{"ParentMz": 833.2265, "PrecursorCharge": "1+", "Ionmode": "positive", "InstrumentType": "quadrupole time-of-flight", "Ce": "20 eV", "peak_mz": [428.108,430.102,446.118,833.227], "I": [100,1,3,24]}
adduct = [2M+Na]+
formula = C19H23N3O3S2
rdbe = 10
